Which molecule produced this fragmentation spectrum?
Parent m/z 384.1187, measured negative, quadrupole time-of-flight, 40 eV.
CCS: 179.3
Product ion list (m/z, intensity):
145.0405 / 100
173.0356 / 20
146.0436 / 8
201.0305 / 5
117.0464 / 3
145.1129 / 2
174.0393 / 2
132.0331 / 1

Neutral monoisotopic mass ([M-H]-): 384.1187 + 1.0073 = 385.1260 Da
How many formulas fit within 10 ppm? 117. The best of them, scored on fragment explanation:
C12H16FN9O5 +0.3 ppm, 100%
C17H18F3N3O4 +2.7 ppm, 100%
C17H21F2N3O3S -3.1 ppm, 100%
C15H20F5N3OS +3.3 ppm, 100%
While C17H18F3N3O4 and C12H16FN9O5 explain an equal share of the peaks, the assignment goes to C17H18F3N3O4 (+2.7 ppm, RDBE 9).
What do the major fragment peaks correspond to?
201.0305 C10H5N2O3-, loss of C7H12F3NO
173.0356 C9H5N2O2-, loss of C8H12F3NO2
145.0405 C8H5N2O-, loss of C9H12F3NO3
117.0464 C7H5N2-, loss of C10H12F3NO4
Pieces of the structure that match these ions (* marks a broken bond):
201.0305 *C(=O)Cn1c(=O)c(=O)[nH]c2ccccc21
173.0356 *Cn1c(=O)c(=O)[nH]c2ccccc21
Assigned: 1-{2-[2-methyl-6-(2,2,2-trifluoroethyl)morpholin-4-yl]-2-oxoethyl}-1,2,3,4-tetrahydroquinoxaline-2,3-dione / C17H18F3N3O4 / CC1CN(C(=O)Cn2c(=O)c(=O)[nH]c3ccccc32)CC(CC(F)(F)F)O1
